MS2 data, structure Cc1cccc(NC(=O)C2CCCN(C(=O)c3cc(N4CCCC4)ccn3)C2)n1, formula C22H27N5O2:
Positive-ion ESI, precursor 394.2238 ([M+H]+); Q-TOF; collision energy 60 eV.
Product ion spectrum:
peak_list = [(147.093,100),(120.081,6),(121.077,6),(130.066,5),(92.050,4),(105.046,4),(174.103,3),(132.070,3),(119.062,3),(109.077,3)]
